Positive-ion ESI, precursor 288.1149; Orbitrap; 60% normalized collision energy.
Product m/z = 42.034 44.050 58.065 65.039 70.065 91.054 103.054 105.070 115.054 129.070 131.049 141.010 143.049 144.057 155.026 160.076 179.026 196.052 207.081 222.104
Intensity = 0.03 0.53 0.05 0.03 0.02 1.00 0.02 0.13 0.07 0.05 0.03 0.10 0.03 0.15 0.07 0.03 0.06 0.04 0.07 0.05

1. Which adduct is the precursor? [M+H]+
2. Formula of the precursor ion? C17H19ClNO+
3. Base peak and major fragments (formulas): 105.070 C8H9+; 91.054 C7H7+; 44.050 C2H6N+
4. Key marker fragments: 91.054 = benzyl/tropylium
5. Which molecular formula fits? C17H18ClNO
6. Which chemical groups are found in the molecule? phenol; tertiary amine; benzene ring; aryl chloride
7. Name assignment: UNII-UGT5535REQ
8. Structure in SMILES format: CN1CCc2cc(Cl)c(O)cc2C(c2ccccc2)C1
